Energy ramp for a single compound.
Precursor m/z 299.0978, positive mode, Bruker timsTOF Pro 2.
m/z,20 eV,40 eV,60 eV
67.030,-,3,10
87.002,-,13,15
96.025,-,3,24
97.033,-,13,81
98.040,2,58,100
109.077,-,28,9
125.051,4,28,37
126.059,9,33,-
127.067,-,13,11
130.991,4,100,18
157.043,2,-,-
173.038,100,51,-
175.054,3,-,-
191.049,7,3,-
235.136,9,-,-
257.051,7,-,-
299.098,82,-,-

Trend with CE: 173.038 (C6H9N2O2S+) dominant early, 98.040 (C5H5FN+) dominant late.
ADDUCT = [M+H]+
FORMULA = C12H15FN4O2S
SMILES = CC(C)n1cnc(S(=O)(=O)N(C)c2ncccc2F)c1
